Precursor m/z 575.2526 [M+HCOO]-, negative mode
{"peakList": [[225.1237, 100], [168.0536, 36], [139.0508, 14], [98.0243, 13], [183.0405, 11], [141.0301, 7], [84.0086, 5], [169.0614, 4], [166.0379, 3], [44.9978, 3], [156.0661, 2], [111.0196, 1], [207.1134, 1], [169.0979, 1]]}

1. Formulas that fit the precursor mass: C22H36ClFN8O4 (+2.2 ppm), C28H42ClF2O3P (+3.0 ppm), C27H38N4O5S (-3.6 ppm), C20H38N10O3S2 (-4.9 ppm); 142 CHNOPSFCl formulas within 5 ppm
2. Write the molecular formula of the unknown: C27H38N4O5S
3. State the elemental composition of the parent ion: C28H39N4O7S-
4. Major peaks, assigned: 225.1237 C11H17N2O3-, 168.0536 C7H8N2O3-, 139.0508 C6H7N2O2-
5. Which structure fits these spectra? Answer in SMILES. Cc1ncsc1-c1ccc(CNC(=O)C2CC(O)CN2C(=O)C(NC(=O)OC(C)(C)C)C(C)(C)C)cc1
6. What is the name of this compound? (S,R,S)-AHPC-Boc
7. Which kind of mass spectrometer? Orbitrap ID-X
8. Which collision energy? NCE 60%
